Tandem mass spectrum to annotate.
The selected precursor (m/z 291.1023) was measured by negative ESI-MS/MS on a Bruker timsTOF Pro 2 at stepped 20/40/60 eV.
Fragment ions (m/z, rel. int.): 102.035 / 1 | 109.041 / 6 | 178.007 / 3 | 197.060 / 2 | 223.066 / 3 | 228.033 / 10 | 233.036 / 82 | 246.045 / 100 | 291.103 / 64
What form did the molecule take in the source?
[M-H]-
Which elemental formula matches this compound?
C14H17ClN4O
Any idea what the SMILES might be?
N(C)(C)CC(NC(=O)c1cc[nH]n1)c1ccc(Cl)cc1
